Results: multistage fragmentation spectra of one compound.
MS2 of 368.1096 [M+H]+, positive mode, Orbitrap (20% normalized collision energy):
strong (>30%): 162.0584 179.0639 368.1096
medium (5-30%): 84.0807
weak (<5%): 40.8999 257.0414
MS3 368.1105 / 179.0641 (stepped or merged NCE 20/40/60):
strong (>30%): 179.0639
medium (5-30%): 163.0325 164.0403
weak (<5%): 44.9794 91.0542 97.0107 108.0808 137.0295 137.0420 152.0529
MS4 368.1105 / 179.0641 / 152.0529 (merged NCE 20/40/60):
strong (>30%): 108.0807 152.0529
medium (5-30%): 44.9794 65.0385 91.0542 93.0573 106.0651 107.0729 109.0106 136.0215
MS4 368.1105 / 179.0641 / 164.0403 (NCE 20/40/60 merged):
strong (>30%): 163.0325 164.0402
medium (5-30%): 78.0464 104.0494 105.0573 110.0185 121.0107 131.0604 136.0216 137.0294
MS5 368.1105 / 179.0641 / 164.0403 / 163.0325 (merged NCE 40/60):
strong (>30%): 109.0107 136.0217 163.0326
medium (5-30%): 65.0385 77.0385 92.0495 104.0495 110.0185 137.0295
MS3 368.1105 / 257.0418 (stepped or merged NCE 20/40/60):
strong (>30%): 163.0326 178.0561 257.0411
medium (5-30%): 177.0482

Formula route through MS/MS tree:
C16H22N3O3S2+, minus C7H11NO3S gives C9H11N2S+, minus CHN gives C8H10NS+
C16H22N3O3S2+, minus C7H11NO3S gives C9H11N2S+, minus CH3 gives C8H8N2S+, minus H gives C8H7N2S+
{"formula": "C16H21N3O3S2", "smiles": "Cc1cc(C)c2sc(NC(=O)C3CCCCN3S(C)(=O)=O)nc2c1"}
